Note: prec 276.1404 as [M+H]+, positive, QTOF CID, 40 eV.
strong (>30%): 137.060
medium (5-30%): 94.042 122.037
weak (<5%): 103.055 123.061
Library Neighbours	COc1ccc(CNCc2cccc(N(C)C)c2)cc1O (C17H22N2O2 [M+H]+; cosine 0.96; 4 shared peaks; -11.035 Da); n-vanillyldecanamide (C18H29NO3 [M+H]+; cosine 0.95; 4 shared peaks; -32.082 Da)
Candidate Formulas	C13H19F2NO3 (-0.6 ppm), C9H18FN7S (+1.0 ppm), C16H18FNO2 (+3.5 ppm), C6H16F3N7O2 (+5.0 ppm); 17 CHNOPSFCl formulas within 10 ppm
Formula	C16H18FNO2
Smiles	COc1ccc(CNC(C)c2ccccc2F)cc1O
